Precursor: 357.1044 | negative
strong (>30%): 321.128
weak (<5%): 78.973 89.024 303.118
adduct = [M+Cl]-
formula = C16H22N2O3S
groups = amide, sulfonamide, benzene ring
smiles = NS(=O)(=O)Cc1cccc(C(=O)NC2CC23CCCCC3)c1
instrument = Orbitrap ID-X
collision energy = NCE 30%
